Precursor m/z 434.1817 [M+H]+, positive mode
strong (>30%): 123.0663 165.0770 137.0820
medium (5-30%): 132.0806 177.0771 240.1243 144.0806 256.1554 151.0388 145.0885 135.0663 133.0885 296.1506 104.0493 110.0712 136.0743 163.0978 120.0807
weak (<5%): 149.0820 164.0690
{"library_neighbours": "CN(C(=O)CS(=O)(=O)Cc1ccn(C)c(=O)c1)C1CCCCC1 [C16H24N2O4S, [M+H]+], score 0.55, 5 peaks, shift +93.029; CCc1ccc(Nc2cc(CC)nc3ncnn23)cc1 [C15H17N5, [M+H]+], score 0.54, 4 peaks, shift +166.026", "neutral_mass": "433.1750", "formula": "C23H23N5O4", "smiles": "O=C(COc1ccc2c(c1)OCO2)Nc1cc(N2CCN(c3ccccc3)CC2)ncn1", "instrument": "Orbitrap ID-X", "collision_energy": "60% (normalized)"}
